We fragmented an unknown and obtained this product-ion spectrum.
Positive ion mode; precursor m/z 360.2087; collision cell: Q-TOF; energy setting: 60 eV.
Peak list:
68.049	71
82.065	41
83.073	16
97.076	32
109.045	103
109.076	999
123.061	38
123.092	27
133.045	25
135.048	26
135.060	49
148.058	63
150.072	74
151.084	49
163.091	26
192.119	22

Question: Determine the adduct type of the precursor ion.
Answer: [M+H]+
Question: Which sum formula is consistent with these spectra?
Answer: C20H26FN3O2
Question: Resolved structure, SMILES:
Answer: c1ccc(F)c(CC2(O)CCN(C(=O)CCc3cn(C)nc3C)CC2)c1
